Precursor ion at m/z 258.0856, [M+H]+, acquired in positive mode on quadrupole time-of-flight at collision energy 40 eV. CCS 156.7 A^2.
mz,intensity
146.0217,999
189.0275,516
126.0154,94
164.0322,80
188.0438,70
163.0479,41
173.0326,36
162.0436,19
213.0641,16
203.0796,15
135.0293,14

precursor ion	C11H11F3N3O+
fragments	189.0275 C7H4F3N2O+; 146.0217 C6H3F3N+; 126.0154 C6H2F2N+
formula	C11H10F3N3O
smiles	C(F)(F)(F)c1ccnc(NC(=O)C(C)(C)C#N)c1
